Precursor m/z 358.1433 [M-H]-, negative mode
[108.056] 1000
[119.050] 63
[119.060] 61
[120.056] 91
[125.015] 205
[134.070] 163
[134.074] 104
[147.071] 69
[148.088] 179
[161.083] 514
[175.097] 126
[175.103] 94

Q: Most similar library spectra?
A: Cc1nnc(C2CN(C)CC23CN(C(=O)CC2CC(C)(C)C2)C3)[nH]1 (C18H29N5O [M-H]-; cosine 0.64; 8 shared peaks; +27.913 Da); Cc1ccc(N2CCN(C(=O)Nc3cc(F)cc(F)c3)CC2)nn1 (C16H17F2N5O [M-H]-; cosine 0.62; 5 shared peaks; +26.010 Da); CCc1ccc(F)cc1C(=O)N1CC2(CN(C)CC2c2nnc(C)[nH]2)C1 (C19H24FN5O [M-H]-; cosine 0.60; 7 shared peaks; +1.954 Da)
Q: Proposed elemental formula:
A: C18H22ClN5O
Q: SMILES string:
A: Cc1nnc(C2CN(C)CC23CN(C(=O)c2ccc(Cl)cc2C)C3)[nH]1
Q: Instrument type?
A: Bruker timsTOF Pro 2
Q: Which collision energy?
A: 60 eV
Q: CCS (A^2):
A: 188.1
